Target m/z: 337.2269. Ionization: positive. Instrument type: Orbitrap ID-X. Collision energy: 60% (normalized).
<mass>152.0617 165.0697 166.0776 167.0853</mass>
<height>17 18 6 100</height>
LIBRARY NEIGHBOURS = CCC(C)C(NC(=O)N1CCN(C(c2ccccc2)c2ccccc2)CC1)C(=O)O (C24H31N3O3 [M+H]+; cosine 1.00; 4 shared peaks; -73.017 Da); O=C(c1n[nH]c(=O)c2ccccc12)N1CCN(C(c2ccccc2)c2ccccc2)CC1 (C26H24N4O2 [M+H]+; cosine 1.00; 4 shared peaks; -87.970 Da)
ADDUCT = [M+H]+
CANDIDATE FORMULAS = C14H32N4O3S (+0.3 ppm), C22H28N2O (-1.6 ppm), C14H30ClFN6 (-2.5 ppm); 7 CHNOPSFCl formulas within 5 ppm
FORMULA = C22H28N2O
FRAGMENTS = 167.0853 C13H11+, 166.0776 C13H10+, 165.0697 C13H9+
RDBE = 10
SMILES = CC(C)(C)NC(=O)C1CCN(C(c2ccccc2)c2ccccc2)C1
NAME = N-tert-butyl-1-(diphenylmethyl)pyrrolidine-3-carboxamide
